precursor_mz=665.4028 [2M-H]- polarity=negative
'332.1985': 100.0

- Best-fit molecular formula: C18H27N3O3
- PRECURSOR_FORMULA: C36H53N6O6-
- Which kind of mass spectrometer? Bruker timsTOF Pro 2
- Energy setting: 40 eV
- Collision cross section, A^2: 262.8
